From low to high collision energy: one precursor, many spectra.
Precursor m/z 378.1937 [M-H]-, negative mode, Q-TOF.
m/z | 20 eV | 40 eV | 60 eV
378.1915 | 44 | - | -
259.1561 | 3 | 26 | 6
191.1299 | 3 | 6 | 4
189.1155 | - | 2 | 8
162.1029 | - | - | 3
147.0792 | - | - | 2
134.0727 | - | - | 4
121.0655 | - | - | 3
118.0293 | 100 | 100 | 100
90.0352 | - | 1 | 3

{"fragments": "259.1561 C14H19N4O-, 118.0293 C7H4NO-", "formula": "C21H25N5O2", "name": "4-({1-[3-(5-cyclopropyl-1H-1,2,4-triazol-3-yl)piperidin-1-yl]-2-methyl-1-oxopropan-2-yl}oxy)benzonitrile", "smiles": "C1CCN(C(=O)C(C)(C)Oc2ccc(C#N)cc2)CC1c1n[nH]c(C2CC2)n1"}
